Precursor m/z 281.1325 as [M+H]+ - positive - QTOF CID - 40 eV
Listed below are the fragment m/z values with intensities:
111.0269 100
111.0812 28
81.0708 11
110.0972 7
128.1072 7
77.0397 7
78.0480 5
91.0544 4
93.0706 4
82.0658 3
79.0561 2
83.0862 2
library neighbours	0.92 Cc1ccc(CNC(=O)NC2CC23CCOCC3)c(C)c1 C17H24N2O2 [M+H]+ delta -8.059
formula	C14H20N2O2S
fragments	111.0812 C7H11O+; 111.0269 C6H7S+; 81.0708 C6H9+
smiles	Cc1csc(CNC(=O)NC2CC23CCOCC3)c1
